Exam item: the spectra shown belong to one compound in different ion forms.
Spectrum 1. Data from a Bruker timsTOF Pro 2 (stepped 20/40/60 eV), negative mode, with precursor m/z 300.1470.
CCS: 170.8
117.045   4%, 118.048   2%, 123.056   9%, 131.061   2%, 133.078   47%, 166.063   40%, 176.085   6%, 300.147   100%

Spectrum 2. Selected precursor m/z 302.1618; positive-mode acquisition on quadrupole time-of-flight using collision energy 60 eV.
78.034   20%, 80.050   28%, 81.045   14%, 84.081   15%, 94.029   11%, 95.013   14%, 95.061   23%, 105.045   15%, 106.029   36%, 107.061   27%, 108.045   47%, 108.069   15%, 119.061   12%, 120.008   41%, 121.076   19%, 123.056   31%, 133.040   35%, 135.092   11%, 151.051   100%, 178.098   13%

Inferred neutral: 301.1543 from 300.1470 as [M-H]-, 301.1545 from 302.1618 as [M+H]+
Q: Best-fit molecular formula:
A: C15H19N5O2
Q: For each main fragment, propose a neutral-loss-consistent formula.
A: from the [M-H]- precursor, 176.085 C9H10N3O-, 166.063 C7H8N3O2-, 133.078 C8H9N2-, 123.056 C6H7N2O-, 117.045 C7H5N2-
Q: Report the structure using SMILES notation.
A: Cn1cc(C(N)=O)cc1C(=O)N1CCCCC1c1ncc[nH]1
